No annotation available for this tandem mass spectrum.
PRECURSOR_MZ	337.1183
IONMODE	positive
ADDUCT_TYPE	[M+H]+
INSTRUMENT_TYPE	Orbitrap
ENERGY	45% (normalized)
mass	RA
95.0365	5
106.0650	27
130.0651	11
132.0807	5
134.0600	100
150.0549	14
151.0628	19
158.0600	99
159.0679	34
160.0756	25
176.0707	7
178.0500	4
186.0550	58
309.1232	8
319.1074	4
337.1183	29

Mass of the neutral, [M+H]+ basis: 337.1183 - 1.0073 = 336.1110 Da
Mass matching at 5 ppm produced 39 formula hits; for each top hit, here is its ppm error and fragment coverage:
C19H16N2O4 0.0 ppm, 100%
C9H14F2N8O4 +1.2 ppm, 100%
C14H17ClN6O2 +2.6 ppm, 100%
C13H17N6O3P +3.1 ppm, 98%
Rather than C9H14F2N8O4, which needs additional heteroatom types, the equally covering C19H16N2O4 is selected (0.0 ppm, RDBE 13).
Assign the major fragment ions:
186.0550 C11H8NO2+, loss of C8H9NO2
159.0679 C10H9NO+, loss of C9H8NO3
158.0600 C10H8NO+, loss of C9H9NO3
134.0600 C8H8NO+, loss of C11H9NO3
106.0650 C7H8N+, loss of C12H9NO4
Fragment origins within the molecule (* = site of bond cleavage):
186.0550 *C(=O)c1cc(=O)n(C)c2ccccc12
159.0679 *c1cc(=O)n(C)c2ccccc12
158.0600 *c1cc(=O)n(C)c2ccccc12
We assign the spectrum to CeMMEC13, formula C19H16N2O4, SMILES Cn1c(=O)cc(C(=O)Nc2ccc3c(c2)OCCO3)c2ccccc21.
